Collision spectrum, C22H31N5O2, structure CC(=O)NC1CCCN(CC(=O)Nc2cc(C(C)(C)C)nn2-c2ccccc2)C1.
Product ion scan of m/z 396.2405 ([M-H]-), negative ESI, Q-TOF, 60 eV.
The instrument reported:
- over 30%: 214.134 [C13H16N3-]
- 5 to 30%: 164.083 [C8H10N3O-] / 354.230 [C20H28N5O-] / 338.197 [C19H24N5O-] / 92.051 [C6H6N-]
- up to 5%: 198.102 [C12H12N3-] / 283.154 [C16H19N4O-] / 254.128 [C15H16N3O-] / 139.086 [C7H11N2O-] / 380.206 [C21H26N5O2-]
Ion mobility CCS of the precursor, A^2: 209.7
